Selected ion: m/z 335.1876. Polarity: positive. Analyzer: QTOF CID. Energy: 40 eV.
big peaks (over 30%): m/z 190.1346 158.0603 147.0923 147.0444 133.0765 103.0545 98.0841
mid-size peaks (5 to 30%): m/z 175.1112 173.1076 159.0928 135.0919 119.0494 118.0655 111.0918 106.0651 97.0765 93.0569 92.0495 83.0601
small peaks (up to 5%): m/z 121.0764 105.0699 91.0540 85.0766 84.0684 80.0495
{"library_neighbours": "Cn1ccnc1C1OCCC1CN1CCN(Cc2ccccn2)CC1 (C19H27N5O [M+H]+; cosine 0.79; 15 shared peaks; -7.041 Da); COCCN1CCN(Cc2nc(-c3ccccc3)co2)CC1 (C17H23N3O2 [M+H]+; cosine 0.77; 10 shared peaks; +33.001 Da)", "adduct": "[M+H]+", "formula": "C20H22N4O", "fragments": "190.1346 C11H16N3+; 158.0603 C10H8NO+; 147.0923 C9H11N2+; 133.0765 C8H9N2+; 98.0841 C5H10N2+", "smiles": "c1ccc(-c2cnc(CN3CCN(Cc4ccccn4)CC3)o2)cc1"}
